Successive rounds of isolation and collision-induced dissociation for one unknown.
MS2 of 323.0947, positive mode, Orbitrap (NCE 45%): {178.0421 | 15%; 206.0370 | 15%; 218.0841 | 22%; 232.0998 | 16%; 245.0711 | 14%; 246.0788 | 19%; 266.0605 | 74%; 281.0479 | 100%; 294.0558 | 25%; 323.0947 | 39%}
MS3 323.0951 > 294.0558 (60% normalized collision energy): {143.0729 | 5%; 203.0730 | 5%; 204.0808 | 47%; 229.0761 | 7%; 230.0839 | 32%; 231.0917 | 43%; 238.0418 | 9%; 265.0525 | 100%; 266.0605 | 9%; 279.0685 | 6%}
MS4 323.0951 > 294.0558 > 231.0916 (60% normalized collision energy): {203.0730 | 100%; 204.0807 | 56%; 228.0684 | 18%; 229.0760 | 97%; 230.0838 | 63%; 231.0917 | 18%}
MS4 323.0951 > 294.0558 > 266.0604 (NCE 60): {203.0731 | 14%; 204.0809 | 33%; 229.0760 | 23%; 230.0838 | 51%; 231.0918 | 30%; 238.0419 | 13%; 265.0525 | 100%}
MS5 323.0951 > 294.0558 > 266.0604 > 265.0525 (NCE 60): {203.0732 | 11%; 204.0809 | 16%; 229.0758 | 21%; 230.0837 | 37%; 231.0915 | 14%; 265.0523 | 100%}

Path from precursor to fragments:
C19H16ClN2O+ -(C2H5)-> C17H11ClN2O+ -(CClO)-> C16H11N2+
C19H16ClN2O+ -(C2H5)-> C17H11ClN2O+ -(CO)-> C16H11ClN2+ -(H)-> C16H10ClN2+
Question: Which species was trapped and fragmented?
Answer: [M+H-H2O]+
Question: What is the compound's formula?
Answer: C19H17ClN2O2
Question: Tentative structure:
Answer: CCCN1C(=O)C(O)(c2c[nH]c3ccccc23)c2cc(Cl)ccc21
Question: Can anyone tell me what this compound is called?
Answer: 5-chloro-1-propyl-3-hydroxy-1,3-dihydro-3,3'-(1'H,2H)-bisindol-2-one
